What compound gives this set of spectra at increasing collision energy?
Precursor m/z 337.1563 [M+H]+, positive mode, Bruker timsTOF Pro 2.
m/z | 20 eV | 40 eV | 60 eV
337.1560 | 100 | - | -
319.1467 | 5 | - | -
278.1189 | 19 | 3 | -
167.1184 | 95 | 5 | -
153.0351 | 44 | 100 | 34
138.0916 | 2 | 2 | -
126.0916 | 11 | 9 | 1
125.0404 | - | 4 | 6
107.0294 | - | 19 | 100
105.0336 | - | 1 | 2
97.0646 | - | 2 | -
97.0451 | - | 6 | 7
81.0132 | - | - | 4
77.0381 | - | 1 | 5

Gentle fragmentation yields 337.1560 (C17H22FN2O4+) as the main ion, while stronger fragmentation makes 107.0294 (C7H4F+) the main ion.
Note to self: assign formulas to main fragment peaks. 278.1189 C15H17FNO3+; 167.1184 C9H15N2O+; 153.0351 C8H6FO2+; 126.0916 C7H12NO+; 107.0294 C7H4F+
Empirical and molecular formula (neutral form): C17H21FN2O4
Structure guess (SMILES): CNC(=O)C12CCOCC1CN(C(=O)c1ccc(CO)c(F)c1)C2
